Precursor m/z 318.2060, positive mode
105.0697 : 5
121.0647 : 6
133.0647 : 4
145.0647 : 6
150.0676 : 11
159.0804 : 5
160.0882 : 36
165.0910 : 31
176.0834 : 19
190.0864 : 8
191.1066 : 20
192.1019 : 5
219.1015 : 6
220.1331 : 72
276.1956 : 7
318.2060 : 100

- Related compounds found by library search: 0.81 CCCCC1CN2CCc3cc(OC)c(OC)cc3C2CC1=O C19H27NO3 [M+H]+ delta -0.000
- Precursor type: [M+H]+
- Neutral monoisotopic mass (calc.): 317.1991
- Empirical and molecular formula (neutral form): C19H27NO3
- Annotated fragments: 220.1331 C13H18NO2+, 165.0910 C10H13O2+, 160.0882 C11H12O+
- Which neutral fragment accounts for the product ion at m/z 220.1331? C6H10O
- Diagnostic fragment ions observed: 121.0647 = methoxybenzyl
- Class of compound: Tetrahydroisoquinolines
- SMILES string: COc1cc2c(cc1OC)C1CC(=O)C(CC(C)C)CN1CC2
- Exam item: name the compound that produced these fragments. Tetrabenazine
- MS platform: Orbitrap ID-X, MSn scans merged into one pseudo-MS2
- CE: stepped or merged NCE 20/30/40/45/60
